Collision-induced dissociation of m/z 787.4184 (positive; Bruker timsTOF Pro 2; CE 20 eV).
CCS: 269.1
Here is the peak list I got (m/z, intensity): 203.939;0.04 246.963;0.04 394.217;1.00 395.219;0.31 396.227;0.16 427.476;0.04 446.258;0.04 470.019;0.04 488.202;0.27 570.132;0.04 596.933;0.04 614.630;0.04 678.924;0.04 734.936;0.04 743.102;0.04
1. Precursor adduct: [2M+H]+
2. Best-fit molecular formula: C23H27N3O3
